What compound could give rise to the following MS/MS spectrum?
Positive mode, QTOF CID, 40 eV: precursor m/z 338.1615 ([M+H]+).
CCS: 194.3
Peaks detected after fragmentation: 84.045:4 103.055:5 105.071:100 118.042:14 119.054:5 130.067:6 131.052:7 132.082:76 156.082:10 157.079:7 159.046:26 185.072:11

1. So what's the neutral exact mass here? 337.1539
2. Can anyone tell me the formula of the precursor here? C18H20N5O2+
3. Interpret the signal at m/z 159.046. C10H7O2+
4. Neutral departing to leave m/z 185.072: C7H11N3O
5. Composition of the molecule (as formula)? C18H19N5O2
6. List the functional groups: amide; alcohol; benzene ring; imidazole; pyrazole
7. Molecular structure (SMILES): O=C(NC1CC(O)C1n1cccn1)c1ccc(Cn2ccnc2)cc1
